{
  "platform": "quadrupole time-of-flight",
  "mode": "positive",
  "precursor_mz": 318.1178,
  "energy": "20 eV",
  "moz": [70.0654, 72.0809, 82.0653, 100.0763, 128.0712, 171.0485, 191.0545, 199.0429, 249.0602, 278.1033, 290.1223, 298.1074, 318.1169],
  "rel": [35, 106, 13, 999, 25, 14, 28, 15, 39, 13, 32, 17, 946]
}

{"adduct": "[M+H]+", "formula": "C12H14F3N5O2", "groups": "secondary amine, morpholine, pyrazole, trifluoromethyl", "smiles": "CC1CNCC(c2nc(-c3cn(C)nc3C(F)(F)F)no2)O1"}
